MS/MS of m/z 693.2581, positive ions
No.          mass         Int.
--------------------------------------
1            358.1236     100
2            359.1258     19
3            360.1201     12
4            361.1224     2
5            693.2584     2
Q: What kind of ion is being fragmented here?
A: [2M+Na]+
Q: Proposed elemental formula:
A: C13H25N3O3S2
Q: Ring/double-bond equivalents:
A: 3
Q: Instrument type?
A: Bruker timsTOF Pro 2
Q: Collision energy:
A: 20/40/60 eV combined
Q: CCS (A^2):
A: 250.4
